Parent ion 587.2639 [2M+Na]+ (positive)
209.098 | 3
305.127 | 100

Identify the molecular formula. C17H18N2O2. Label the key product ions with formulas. 305.127 C17H18N2NaO2+. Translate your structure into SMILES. CNC(=O)NCc1ccc(-c2ccc3c(c2)CCO3)cc1. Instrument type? Bruker timsTOF Pro 2. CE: 60 eV. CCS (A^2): 236.7.
